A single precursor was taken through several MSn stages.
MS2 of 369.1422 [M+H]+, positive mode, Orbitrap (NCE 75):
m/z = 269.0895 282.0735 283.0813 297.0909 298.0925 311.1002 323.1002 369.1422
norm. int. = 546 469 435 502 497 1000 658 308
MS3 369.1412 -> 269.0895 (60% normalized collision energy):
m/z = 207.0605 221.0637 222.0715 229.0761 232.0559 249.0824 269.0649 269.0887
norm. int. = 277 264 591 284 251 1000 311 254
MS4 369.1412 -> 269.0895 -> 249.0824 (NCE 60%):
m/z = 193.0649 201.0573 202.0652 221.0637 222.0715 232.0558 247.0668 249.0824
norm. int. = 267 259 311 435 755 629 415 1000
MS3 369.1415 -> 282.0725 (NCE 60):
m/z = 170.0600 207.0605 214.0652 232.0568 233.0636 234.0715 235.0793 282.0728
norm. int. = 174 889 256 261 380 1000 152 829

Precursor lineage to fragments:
C21H19F2N2O2+ -(C5H8O2)-> C16H11F2N2+ -(FH)-> C16H10FN2+
C21H19F2N2O2+ -(C4H9NO)-> C17H10F2NO+
Question: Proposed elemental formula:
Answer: C21H18F2N2O2
Question: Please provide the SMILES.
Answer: c1c(-c2cnccc2-c2ccc(N3CCOCC3)cc2)cc(F)c(O)c1F
